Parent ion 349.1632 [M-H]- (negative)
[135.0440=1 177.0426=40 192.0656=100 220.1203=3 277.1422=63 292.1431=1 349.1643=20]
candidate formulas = C23H26OS (+0.1 ppm), C15H22N6O4 (+0.6 ppm), C10H23ClN10O2 (+3.1 ppm), C17H31ClO3S (+6.4 ppm); 47 CHNOPSFCl formulas within 10 ppm
formula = C15H22N6O4
fragments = 277.1422 C12H17N6O2-, 177.0426 C7H5N4O2-
groups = tertiary amine, carbamate, piperazine, imidazole, pyrimidine
smiles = CCOC(=O)N1CCN(Cc2nc3c([nH]2)c(=O)n(C)c(=O)n3C)CC1
instrument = Bruker timsTOF Pro 2
collision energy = 40 eV
ccs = 190.7
